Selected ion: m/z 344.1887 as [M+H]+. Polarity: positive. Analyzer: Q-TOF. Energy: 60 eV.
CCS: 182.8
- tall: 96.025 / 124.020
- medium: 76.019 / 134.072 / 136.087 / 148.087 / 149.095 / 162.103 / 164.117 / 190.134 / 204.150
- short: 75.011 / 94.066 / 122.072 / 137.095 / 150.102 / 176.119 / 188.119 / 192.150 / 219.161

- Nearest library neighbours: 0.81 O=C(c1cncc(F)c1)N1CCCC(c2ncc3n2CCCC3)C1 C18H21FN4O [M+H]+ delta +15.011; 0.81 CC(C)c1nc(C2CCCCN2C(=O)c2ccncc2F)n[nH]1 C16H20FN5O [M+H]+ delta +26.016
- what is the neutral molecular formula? C18H22FN5O
- What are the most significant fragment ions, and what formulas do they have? 148.087 C8H10N3+; 124.020 C6H3FNO+; 96.025 C5H3FN+
- Structure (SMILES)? O=C(c1cncc(F)c1)N1CCCC(c2nnc3n2CCCCC3)C1
